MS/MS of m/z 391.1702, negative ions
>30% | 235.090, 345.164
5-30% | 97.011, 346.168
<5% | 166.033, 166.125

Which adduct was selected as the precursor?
[M+HCOO]-
Write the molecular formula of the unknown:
C19H26N2O2S
Annotated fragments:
345.164 C19H25N2O2S-; 235.090 C12H15N2OS-; 97.011 C5H5S-
Putative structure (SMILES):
Cc1cc(C(=O)NC2CC3CN(C(=O)CC4CC4(C)C)CC32)cs1
MS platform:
Bruker timsTOF Pro 2
Which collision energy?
20/40/60 eV combined
Collision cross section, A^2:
209.2
